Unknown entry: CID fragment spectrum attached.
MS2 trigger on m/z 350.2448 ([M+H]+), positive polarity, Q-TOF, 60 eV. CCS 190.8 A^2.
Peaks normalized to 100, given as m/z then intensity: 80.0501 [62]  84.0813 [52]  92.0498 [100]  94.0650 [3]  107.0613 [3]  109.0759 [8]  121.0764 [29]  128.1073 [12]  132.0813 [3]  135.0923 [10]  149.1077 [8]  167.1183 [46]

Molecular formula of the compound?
C19H31N3O3
In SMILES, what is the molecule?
CC(C)(C)OC(=O)N1CCC(N(CCCO)Cc2ccccn2)CC1
